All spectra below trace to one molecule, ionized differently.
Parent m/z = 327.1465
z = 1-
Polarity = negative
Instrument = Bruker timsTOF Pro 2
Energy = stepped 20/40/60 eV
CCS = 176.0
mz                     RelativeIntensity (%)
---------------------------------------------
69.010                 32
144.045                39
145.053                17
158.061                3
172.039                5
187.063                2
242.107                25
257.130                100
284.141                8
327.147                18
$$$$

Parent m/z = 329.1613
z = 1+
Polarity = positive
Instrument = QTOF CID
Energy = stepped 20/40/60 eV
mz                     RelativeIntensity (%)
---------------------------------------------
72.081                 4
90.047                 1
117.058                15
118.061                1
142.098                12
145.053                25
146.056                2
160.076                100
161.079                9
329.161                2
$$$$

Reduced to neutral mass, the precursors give 328.1538 from 327.1465 as [M-H]-; 328.1540 from 329.1613 as [M+H]+.
Neutral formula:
C17H20N4O3
Annotate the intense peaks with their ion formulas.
from the [M+H]+ precursor, 160.076 C10H10NO+, 142.098 C6H12N3O+, 117.058 C8H7N+, 72.081 C4H10N+
Which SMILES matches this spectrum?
COc1ccc2[nH]cc(CC(=O)NC(c3ncon3)C(C)C)c2c1
